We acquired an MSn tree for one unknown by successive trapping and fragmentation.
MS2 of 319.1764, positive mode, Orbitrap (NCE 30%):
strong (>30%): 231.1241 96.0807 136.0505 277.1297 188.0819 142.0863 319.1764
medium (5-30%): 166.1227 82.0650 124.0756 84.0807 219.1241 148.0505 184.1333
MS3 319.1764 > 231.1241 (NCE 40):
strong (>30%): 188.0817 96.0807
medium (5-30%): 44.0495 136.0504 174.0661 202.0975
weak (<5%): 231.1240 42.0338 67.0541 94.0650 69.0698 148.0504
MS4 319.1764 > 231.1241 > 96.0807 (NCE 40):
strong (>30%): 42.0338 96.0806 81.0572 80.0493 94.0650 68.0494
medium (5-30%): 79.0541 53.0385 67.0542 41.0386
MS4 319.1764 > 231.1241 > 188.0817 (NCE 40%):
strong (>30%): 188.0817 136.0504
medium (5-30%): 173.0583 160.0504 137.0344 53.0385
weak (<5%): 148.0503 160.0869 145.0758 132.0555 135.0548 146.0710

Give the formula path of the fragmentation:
C16H23N4O3+ -(C4H8O2)-> C12H15N4O+ -(C6H5N3O)-> C6H10N+
C16H23N4O3+ -(C4H8O2)-> C12H15N4O+ -(C2H5N)-> C10H10N3O+
How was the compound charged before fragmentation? [M+H]+. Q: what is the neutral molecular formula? C16H22N4O3. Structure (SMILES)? CCCOCC(=O)N1CCC(n2c(=O)[nH]c3cccnc32)CC1.
